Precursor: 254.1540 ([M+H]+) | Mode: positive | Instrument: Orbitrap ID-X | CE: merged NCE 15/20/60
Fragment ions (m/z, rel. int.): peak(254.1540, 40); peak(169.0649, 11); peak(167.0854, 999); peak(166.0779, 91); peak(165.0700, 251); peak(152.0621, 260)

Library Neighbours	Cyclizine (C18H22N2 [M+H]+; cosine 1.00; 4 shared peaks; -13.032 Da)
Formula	C17H19NO
Smiles	CC1C(O)CN1C(c1ccccc1)c1ccccc1
